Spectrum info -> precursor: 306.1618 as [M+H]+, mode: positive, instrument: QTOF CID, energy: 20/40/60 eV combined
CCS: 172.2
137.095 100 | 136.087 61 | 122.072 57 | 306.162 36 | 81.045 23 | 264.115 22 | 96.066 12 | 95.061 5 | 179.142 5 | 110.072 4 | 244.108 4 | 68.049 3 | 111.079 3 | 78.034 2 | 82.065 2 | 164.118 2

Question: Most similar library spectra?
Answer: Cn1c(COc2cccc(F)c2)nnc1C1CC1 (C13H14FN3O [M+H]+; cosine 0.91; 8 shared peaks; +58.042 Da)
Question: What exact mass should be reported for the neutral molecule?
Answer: 305.1540
Question: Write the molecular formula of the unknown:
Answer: C16H20FN3O2
Question: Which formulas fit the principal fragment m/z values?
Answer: 137.095 C9H13O+, 136.087 C7H10N3+, 122.072 C6H8N3+
Question: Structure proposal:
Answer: CC(C)Oc1cc(F)ccc1OCc1nnc(C2CC2)n1C
